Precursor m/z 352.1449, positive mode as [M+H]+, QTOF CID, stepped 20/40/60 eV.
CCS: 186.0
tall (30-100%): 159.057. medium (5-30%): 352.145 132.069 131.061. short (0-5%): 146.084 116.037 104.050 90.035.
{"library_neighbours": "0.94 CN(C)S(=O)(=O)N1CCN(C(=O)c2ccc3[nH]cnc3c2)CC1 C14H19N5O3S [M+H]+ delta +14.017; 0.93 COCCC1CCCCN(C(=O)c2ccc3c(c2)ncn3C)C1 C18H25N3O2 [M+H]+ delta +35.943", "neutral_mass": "351.1365", "candidate_formulas": "C10H16F3N9O2 (-0.8 ppm), C15H21N5O3S (+3.2 ppm), C9H24Cl2FN7O2 (+6.7 ppm), C10H19F2N9OS (-7.1 ppm); 65 CHNOPSFCl formulas within 10 ppm", "formula": "C15H21N5O3S", "fragments": "159.057 C9H7N2O+; 132.069 C8H8N2+; 131.061 C8H7N2+", "smiles": "CN(C)S(=O)(=O)N1CCN(C(=O)c2ccc3c(c2)ncn3C)CC1", "name": "N,N-dimethyl-4-(1-methyl-1H-1,3-benzodiazole-5-carbonyl)piperazine-1-sulfonamide"}
